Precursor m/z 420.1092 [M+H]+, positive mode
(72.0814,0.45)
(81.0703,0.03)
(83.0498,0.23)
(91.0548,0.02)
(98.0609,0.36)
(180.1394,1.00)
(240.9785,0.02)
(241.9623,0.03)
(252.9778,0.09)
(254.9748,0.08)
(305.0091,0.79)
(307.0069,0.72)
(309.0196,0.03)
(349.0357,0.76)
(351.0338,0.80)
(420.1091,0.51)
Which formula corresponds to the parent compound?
C20H23BrFN3O
Determine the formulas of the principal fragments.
349.0357 C16H15BrFN2O+; 305.0091 C14H11BrFN2+; 180.1394 C11H18NO+
Resolved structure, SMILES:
O=C(CC1CCN(c2ccc3cc(Br)c(F)cc3n2)CC1)N1CCCC1
MS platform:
Bruker timsTOF Pro 2
Energy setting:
40 eV
Collision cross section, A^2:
190.7
